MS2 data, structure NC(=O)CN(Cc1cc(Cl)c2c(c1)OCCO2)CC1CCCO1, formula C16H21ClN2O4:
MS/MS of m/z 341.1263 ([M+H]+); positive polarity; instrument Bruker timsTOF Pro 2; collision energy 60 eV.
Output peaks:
mz,intensity
75.0231,29
91.0548,53
102.0467,11
111.0001,31
138.9952,17
155.0264,29
157.0059,100
165.0108,26
183.0216,54
Collision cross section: 179.5
